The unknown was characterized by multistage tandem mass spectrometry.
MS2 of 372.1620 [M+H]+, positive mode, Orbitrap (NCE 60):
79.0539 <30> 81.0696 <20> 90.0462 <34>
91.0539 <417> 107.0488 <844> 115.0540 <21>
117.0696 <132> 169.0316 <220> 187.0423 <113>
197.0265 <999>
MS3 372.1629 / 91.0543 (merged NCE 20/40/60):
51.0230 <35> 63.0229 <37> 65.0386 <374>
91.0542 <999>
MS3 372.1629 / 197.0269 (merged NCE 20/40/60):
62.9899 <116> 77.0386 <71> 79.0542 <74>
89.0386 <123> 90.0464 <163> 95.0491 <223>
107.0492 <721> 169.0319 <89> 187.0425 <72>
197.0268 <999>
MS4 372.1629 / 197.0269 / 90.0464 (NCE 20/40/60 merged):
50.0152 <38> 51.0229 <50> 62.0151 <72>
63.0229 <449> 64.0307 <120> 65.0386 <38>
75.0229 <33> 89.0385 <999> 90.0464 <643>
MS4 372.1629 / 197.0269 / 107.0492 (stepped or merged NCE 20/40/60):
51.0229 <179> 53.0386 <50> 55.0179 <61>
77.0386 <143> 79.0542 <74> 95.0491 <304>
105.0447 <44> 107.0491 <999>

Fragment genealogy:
C21H26NO3S+, minus C14H19NO3S gives C7H7+
C21H26NO3S+, minus C12H17N gives C9H9O3S+, minus C2H3O3S gives C7H6+
C21H26NO3S+, minus C12H17N gives C9H9O3S+, minus C2H2O2S gives C7H7O+
1. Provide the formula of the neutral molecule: C21H25NO3S
2. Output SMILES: Cc1ccc(S(C)(=O)=O)cc1C(=O)N1CCCCC1Cc1ccccc1
